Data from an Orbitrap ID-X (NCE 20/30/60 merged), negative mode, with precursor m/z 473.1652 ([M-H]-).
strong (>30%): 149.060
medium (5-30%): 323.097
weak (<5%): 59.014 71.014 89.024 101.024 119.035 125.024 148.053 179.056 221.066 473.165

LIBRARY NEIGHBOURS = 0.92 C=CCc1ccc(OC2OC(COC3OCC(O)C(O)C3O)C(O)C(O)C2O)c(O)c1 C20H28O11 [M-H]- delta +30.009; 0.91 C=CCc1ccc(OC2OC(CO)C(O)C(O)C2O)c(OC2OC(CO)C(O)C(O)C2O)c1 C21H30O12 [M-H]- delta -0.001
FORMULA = C21H30O12
NAME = beta-D-Glucopyranoside, 2-hydroxy-4-(2-propen-1-yl)phenyl 6-O-beta-D-glucopyranosyl-
SMILES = C=CCc1ccc(OC2OC(COC3OC(CO)C(O)C(O)C3O)C(O)C(O)C2O)c(O)c1
